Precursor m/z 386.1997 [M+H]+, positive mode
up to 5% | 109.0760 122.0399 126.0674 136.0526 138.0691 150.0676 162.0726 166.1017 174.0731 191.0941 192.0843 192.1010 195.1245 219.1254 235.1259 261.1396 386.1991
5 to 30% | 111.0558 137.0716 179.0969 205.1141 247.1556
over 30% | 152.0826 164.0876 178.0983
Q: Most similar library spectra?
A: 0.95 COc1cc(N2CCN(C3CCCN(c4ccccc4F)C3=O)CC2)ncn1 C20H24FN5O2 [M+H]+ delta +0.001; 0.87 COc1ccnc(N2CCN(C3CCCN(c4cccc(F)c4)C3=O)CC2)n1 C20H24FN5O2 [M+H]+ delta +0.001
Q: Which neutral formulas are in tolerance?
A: C21H28N3O2P (+1.3 ppm), C12H31N7O3S2 (-1.4 ppm), C19H29ClFN3O2 (-2.1 ppm), C20H24FN5O2 (+2.6 ppm); 58 CHNOPSFCl formulas within 10 ppm
Q: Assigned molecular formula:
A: C20H24FN5O2
Q: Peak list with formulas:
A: 247.1556 C13H19N4O+; 205.1141 C12H14FN2+; 179.0969 C10H12FN2+; 164.0876 C10H11FN+; 111.0558 C5H7N2O+
Q: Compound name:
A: 1-(3-fluorophenyl)-3-[4-(6-methoxypyrimidin-4-yl)piperazin-1-yl]piperidin-2-one
Q: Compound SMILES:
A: C1(N2CCN(c3cc(OC)ncn3)CC2)CCCN(c2cccc(F)c2)C1=O
Q: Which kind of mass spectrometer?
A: Bruker timsTOF Pro 2
Q: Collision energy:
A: 40 eV
Q: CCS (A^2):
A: 187.5
